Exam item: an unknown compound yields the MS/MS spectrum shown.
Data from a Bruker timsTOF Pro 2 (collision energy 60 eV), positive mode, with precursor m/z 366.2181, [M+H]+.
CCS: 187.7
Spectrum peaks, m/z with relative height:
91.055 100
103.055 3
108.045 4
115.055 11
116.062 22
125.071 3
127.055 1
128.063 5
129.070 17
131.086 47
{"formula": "C22H27N3O2", "name": "N-[(4-{[1-(2-methyl-3-phenylprop-2-en-1-yl)pyrrolidin-3-yl]oxy}pyridin-2-yl)methyl]acetamide", "smiles": "CC(=O)NCc1cc(OC2CCN(CC(C)=Cc3ccccc3)C2)ccn1"}
